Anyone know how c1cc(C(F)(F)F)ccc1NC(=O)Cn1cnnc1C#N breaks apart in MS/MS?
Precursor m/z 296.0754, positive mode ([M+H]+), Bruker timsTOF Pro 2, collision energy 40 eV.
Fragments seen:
Minor, below 5%: [104.0502,105.0579,142.0469,145.0267,159.0421,182.0418]
Intermediate, 5-30%: [127.0360,133.0528,154.0470]
Dominant, above 30% of base peak: [174.0530]
Collision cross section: 174.2
